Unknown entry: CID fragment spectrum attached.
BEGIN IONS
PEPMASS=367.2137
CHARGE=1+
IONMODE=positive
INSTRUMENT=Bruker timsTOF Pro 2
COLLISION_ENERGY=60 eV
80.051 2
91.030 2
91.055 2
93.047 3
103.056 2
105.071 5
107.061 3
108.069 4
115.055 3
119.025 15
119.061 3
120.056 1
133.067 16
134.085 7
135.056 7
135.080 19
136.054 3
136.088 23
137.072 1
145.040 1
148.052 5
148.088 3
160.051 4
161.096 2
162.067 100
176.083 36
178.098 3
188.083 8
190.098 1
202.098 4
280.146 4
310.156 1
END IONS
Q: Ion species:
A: [M+H]+
Q: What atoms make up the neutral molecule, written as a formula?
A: C21H26N4O2
Q: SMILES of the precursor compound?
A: CN1CCN(c2ccc(NC(=O)CC3OCCc4ccccc43)cn2)CC1
